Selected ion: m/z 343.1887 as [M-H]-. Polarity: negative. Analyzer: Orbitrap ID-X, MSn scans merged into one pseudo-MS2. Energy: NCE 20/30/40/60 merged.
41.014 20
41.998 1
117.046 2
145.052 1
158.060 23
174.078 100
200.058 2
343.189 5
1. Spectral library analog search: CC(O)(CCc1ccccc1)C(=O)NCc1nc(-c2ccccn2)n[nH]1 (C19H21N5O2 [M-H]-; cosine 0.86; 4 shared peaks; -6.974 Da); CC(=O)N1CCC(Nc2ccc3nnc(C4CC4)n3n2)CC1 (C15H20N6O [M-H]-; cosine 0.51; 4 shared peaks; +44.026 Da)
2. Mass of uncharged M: 344.1961
3. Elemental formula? C17H24N6O2
4. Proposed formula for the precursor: C17H23N6O2-
5. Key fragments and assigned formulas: 174.078 C8H8N5-, 158.060 C8H6N4-, 41.014 CHN2-
6. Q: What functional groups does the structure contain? methoxy, urea, pyridine
7. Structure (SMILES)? COCCC1(NC(=O)NCc2nc(-c3ccccn3)n[nH]2)CCCC1
